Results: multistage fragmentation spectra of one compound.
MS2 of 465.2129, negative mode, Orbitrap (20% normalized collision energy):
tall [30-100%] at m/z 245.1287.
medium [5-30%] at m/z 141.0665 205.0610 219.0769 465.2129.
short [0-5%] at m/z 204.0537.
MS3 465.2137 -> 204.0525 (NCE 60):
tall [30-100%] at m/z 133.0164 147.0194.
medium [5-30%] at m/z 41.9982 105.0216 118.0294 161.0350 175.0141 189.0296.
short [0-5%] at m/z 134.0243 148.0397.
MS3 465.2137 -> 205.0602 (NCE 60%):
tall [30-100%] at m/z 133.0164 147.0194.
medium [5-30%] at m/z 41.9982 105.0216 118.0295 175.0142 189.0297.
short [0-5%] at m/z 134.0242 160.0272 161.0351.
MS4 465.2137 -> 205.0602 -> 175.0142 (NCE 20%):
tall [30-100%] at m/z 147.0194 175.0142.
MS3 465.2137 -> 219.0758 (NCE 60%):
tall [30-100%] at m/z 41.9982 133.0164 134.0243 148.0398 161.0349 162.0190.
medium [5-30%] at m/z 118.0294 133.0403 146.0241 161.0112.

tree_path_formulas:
C25H29N4O5- -(C15H21N2O2)-> C10H8N2O3-
C25H29N4O5- -(C14H18N2O2)-> C11H11N2O3-
adduct	[M-H]-
formula	C25H30N4O5
smiles	COc1cc2ncn(CC(=O)NC(C(=O)NCCc3ccccc3)C(C)C)c(=O)c2cc1OC
